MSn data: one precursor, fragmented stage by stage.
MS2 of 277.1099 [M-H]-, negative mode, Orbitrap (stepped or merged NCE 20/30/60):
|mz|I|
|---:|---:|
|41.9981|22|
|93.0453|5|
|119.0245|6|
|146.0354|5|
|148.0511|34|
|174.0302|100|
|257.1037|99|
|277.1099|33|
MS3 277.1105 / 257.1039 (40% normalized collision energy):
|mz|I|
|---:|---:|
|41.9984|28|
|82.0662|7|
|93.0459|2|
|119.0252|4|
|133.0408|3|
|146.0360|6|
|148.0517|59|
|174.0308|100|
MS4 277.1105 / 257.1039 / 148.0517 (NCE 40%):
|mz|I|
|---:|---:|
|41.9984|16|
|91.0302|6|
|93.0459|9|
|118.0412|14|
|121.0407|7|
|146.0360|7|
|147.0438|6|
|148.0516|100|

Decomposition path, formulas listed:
C13H14FN4O2-, minus FH gives C13H13N4O2-, minus C6H7NO gives C7H6N3O-
Based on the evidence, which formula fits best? C13H15FN4O2
Candidate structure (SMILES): O=C1NCc2cc(NC(=O)N3CCCC(F)C3)cnc21
